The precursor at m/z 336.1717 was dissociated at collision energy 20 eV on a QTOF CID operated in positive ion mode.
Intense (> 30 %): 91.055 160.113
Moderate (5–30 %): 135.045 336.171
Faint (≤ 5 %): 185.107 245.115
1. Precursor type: [M+H]+
2. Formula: C20H21N3O2
3. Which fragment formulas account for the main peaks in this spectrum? 160.113 C11H14N+, 91.055 C7H7+
4. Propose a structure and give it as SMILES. COc1ccc(-c2nc(CN(Cc3ccccc3)C3CC3)no2)cc1
